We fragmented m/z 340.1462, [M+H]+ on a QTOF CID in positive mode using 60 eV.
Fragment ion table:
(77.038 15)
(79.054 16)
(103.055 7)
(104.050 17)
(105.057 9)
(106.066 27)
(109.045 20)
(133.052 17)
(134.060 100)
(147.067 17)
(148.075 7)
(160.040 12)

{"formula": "C19H18FN3O2", "smiles": "Cc1ccc2oc(C(=O)N3CCNCC3c3cccc(F)c3)cc2n1", "name": "2-(3-fluorophenyl)-1-{5-methylfuro[3,2-b]pyridine-2-carbonyl}piperazine"}
